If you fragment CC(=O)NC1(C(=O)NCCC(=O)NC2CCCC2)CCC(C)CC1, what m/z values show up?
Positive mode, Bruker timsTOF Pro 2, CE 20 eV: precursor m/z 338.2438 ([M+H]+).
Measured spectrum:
MAJOR, >30%: 157.134 | MODERATE, 5-30%: 338.245,320.234,182.118,154.124 | MINOR, <5%: 112.113
Ion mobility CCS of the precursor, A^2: 188.7
